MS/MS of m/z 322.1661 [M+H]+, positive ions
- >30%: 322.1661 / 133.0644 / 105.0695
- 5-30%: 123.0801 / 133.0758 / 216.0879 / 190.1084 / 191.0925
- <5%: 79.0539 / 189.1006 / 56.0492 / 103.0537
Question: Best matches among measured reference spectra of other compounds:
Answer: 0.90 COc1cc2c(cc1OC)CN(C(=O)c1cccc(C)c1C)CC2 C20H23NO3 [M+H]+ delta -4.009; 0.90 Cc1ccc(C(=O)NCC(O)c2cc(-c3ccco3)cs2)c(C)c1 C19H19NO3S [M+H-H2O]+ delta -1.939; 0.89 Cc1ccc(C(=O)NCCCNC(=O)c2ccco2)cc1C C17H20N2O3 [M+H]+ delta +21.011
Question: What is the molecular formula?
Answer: C18H19N5O
Question: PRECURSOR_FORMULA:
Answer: C18H20N5O+
Question: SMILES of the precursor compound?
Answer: Cc1ccc(C)c(C(=O)Nc2cnc(-n3nc(C)cc3C)nc2)c1
Question: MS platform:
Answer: Orbitrap ID-X
Question: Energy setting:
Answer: NCE 20/60 merged
